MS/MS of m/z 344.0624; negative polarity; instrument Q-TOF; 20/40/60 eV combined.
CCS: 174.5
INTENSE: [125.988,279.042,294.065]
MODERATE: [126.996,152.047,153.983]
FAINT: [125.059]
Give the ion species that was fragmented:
[M-H]-
What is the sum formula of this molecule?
C14H14ClF2N3O3
Structure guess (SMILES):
COc1c(NC(=O)c2cc(Cl)ccc2OC(F)F)c(C)nn1C
